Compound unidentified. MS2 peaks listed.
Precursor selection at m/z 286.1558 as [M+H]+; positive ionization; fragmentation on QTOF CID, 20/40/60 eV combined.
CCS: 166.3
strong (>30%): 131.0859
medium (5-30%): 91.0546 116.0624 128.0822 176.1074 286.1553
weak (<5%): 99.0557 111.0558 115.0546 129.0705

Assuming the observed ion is [M+H]+, M is 286.1558 - 1.0073 = 285.1485 Da.
Note: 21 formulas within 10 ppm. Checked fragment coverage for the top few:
C13H20FN3O3 -1.2 ppm, 96%
C16H19N3O2 +2.8 ppm, 100%
C9H16FN9O +8.2 ppm, 100%
Tie-break: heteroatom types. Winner C16H19N3O2 (+2.8 ppm, RDBE 9); runner-up C9H16FN9O needs more element kinds.
Annotated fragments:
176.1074 C11H14NO+, loss of C5H6N2O
131.0859 C10H11+, loss of C6H9N3O2
128.0822 C5H10N3O+, loss of C11H10O
116.0624 C9H8+, loss of C7H12N3O2
91.0546 C7H7+, loss of C9H13N3O2; benzyl/tropylium
The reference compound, Cc1noc(CCNC(=O)C2CCCc3ccccc32)n1, has the formula C16H19N3O2.
